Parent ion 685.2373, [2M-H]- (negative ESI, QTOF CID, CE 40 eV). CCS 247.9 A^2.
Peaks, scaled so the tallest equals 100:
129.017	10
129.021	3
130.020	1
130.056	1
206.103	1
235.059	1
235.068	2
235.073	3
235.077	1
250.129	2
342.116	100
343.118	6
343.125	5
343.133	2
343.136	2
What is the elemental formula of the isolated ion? C32H37F4N2O10-
What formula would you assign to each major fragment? 342.116 C16H18F2NO5-
Molecular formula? C16H19F2NO5
Total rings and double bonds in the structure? 7
Structure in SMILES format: CC(C)C(Oc1ccc(F)cc1F)C(=O)N1CCOC(C(=O)O)C1
